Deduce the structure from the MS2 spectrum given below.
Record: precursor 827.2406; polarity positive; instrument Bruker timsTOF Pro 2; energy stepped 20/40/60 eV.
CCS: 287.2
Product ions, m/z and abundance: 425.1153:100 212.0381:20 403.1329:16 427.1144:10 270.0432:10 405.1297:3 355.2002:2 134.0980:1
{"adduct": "[2M+Na]+", "formula": "C20H22N2O5S", "name": "2-oxo-2-(1,2,3,4-tetrahydroquinolin-1-yl)ethyl 4-(ethylsulfamoyl)benzoate", "smiles": "O=C(OCC(=O)N1CCCc2ccccc21)c1ccc(S(=O)(=O)NCC)cc1"}
